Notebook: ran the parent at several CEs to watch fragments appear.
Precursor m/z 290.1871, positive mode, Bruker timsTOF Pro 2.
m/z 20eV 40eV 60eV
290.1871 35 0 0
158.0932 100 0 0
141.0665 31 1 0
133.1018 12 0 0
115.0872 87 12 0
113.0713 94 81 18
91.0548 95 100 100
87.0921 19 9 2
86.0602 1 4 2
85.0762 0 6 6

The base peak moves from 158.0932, C6H12N3O2+, at the lowest energy to 91.0548, C7H7+, at the highest.
How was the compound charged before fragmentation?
[M+H]+
Label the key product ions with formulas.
158.0932 C6H12N3O2+; 141.0665 C6H9N2O2+; 133.1018 C10H13+; 115.0872 C5H11N2O+; 113.0713 C5H9N2O+; 91.0548 C7H7+; 87.0921 C4H11N2+
Proposed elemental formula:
C16H23N3O2
Compound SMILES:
CCC(Cc1ccccc1)NC(=O)N1CCN(C)C(=O)C1
